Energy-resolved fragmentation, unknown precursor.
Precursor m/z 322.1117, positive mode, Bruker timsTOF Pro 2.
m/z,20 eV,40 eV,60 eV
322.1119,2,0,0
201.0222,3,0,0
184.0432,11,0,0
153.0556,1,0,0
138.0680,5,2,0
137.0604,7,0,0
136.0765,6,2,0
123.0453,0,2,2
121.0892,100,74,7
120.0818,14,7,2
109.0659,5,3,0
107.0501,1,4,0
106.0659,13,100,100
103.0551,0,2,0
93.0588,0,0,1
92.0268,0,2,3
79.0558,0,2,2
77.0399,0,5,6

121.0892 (C8H11N+) dominates at low energy and 106.0659 (C7H8N+) at high energy.
Q: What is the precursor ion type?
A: [M+H]+
Q: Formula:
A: C16H19NO4S
Q: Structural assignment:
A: CCc1ccccc1NS(=O)(=O)c1cc(OC)ccc1OC
